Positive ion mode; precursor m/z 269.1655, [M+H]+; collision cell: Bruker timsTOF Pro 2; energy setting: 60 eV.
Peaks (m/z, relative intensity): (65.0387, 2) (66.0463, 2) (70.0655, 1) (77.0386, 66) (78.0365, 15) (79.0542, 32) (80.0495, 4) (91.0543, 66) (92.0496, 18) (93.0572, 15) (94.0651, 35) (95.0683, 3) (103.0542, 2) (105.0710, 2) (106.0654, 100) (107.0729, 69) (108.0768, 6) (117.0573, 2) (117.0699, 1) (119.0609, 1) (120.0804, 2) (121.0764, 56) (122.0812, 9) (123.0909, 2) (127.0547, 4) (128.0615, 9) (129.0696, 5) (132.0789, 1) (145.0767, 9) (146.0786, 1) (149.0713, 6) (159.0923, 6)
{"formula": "C17H20N2O", "smiles": "Cc1ccc(CNC(=O)CCCc2ccccc2)cn1"}
